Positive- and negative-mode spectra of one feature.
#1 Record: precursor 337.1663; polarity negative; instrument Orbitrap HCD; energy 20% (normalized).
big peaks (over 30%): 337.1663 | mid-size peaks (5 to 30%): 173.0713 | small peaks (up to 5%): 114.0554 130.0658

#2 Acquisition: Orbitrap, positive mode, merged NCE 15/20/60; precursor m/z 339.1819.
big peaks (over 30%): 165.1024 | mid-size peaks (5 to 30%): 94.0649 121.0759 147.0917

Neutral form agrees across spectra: 338.1736 from 337.1663 as [M-H]-, 338.1746 from 339.1819 as [M+H]+.
{"formula": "C19H22N4O2", "fragments": "from the [M-H]- precursor, 173.0713 C10H9N2O-", "smiles": "Cc1ccc2[nH]c(C(=O)NC3CCCc4c3cnn4CCO)cc2c1"}
